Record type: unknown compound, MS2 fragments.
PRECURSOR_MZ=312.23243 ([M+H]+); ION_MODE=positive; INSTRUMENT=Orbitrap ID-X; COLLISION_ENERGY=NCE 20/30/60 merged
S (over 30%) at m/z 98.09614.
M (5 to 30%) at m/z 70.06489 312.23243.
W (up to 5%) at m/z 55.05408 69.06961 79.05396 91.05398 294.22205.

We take [M+H]+, so the intact neutral weighs 312.23243 - 1.0073 = 311.2252 Da.
Entry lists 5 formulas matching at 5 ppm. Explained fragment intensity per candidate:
C13H31ClFN5 -0.2 ppm, 0%
C21H29NO +0.8 ppm, 100%
C11H27F2N7O +2.1 ppm, 98%
C18H30FNO2 -2.9 ppm, 100%
C16H29F4N +5.0 ppm, 95%
Rather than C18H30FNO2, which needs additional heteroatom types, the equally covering C21H29NO is selected (+0.8 ppm, RDBE 8).
Key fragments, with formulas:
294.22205 C21H28N+, loss of water (H2O)
98.09614 C6H12N+, loss of C15H18O
70.06489 C4H8N+, loss of C17H22O
Structural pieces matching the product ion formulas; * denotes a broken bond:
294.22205 *C(CCN1CCCCC1)(c1ccccc1)C1CC2C=CC1C2
98.09614 *CN1CCCCC1
Assign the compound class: Organic nitrogen compounds > Organonitrogen compounds > Amines
Identity: biperiden, C21H29NO, structure c1ccccc1C(O)(CCN1CCCCC1)C1CC2C=CC1C2.
